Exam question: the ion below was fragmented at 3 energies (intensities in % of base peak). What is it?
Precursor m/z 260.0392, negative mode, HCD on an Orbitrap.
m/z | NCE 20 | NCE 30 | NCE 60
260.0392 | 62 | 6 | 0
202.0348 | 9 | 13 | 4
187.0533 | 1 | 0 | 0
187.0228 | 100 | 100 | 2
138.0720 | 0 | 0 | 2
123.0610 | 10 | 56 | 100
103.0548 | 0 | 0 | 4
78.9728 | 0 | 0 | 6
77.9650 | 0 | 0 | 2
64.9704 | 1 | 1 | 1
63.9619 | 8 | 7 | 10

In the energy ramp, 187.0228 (C8H8FO2S-) starts as the base peak and 123.0610 (C8H8F-) ends as it.
1. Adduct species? [M-H]-
2. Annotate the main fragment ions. 202.0348 C8H9FNO2S-; 187.0228 C8H8FO2S-; 123.0610 C8H8F-; 63.9619 O2S-
3. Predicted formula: C10H12FNO4S
4. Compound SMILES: Cc1cc(F)cc(C)c1S(=O)(=O)NCC(=O)O
